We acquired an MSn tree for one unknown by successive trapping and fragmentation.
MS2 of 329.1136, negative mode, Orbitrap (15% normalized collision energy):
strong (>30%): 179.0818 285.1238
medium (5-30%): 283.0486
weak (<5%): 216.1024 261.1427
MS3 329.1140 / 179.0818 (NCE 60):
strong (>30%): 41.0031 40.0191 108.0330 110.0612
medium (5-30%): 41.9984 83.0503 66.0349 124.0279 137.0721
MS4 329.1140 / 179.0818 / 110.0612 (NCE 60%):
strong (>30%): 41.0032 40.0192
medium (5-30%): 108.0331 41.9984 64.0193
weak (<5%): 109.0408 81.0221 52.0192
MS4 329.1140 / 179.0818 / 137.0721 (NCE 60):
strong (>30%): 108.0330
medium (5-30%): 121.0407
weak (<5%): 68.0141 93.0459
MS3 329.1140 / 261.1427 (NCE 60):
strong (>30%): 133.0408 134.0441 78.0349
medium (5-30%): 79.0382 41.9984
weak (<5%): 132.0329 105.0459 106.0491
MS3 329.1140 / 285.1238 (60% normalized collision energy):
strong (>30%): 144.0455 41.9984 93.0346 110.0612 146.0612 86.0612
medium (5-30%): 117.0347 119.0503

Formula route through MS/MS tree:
C17H17N2O5-, minus C8H6O3 gives C9H11N2O2-, minus C3H3NO gives C6H8NO-
C17H17N2O5-, minus C8H6O3 gives C9H11N2O2-, minus C2H2O gives C7H9N2O-
C17H17N2O5-, minus CO2 gives C16H17N2O3-
{"adduct": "[M-H]-", "formula": "C17H18N2O5", "smiles": "CCCc1nc(C(=O)N2CCOc3ccccc3C2C(=O)O)co1"}
